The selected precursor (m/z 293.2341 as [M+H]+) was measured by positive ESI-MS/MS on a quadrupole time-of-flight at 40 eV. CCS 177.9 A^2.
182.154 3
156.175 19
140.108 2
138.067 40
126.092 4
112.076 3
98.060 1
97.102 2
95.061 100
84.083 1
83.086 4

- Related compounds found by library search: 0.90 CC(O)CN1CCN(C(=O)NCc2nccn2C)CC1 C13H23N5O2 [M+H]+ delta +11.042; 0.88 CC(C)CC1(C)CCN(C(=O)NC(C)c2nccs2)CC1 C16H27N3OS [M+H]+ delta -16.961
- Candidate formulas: C16H28N4O (+1.8 ppm), C13H29FN4O2 (-2.2 ppm), C14H33N2O2P (-3.9 ppm), C15H33ClN2O (-4.5 ppm), C15H32O5 (+6.3 ppm); 7 CHNOPSFCl formulas within 10 ppm
- Which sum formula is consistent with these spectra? C16H28N4O
- MS2 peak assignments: 156.175 C10H22N+; 138.067 C6H8N3O+; 126.092 C7H12NO+; 95.061 C5H7N2+; 83.086 C6H11+
- Calculate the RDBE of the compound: 5
- Connectivity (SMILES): N(Cc1nccn1C)C(=O)N1CCCCC1CCC(C)C
